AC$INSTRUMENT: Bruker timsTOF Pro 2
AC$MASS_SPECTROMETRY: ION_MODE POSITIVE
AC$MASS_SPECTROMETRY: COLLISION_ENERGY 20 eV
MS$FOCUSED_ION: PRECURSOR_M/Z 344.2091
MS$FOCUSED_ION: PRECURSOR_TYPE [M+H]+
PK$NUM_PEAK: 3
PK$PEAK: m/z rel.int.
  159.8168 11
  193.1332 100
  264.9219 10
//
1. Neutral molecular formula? C18H25N5O2
2. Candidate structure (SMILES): CCc1nn(C)cc1NC(=O)N1CCN(c2ccccc2OC)CC1
